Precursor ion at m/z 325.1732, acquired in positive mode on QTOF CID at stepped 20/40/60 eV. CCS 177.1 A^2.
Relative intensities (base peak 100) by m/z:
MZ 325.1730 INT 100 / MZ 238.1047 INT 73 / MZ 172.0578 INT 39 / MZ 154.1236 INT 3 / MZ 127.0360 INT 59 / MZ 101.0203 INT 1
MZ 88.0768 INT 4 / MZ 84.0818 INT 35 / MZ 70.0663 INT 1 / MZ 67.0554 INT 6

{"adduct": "[M+H]+", "neutral_mass": "324.1649", "precursor_ion": "C17H23F2N2O2+", "fragments": "238.1047 C13H14F2NO+; 172.0578 C8H8F2NO+; 127.0360 C7H5F2+; 84.0818 C5H10N+; 67.0554 C5H7+", "formula": "C17H22F2N2O2", "rdbe": "7", "groups": "amide, alcohol, tertiary amine, benzene ring, pyrrolidine, aryl fluoride", "name": "2-(3,4-difluorophenyl)-N-[(1R,2S)-2-(3-hydroxypyrrolidin-1-yl)cyclopentyl]acetamide", "smiles": "c1(F)cc(CC(=O)NC2CCCC2N2CCC(O)C2)ccc1F"}
